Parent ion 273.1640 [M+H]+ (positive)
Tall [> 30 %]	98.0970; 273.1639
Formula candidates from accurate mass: C13H21F5 (+1.4 ppm), C8H19F3N6O (-1.9 ppm), C13H24N2O2S (+3.2 ppm), C15H22F2O2 (-7.6 ppm), C14H25O3P (+9.5 ppm); 11 CHNOPSFCl formulas within 10 ppm
Formula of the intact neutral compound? C13H24N2O2S
Precursor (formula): C13H25N2O2S+
What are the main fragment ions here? 98.0970 C6H12N+
Resolved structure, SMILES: CN1CCCCC1C(=O)NC1(CO)CCSCC1
Can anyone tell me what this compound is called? (2S)-N-[4-(hydroxymethyl)thian-4-yl]-1-methylpiperidine-2-carboxamide
Which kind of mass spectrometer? Bruker timsTOF Pro 2
Collision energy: 20 eV
CCS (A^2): 166.9
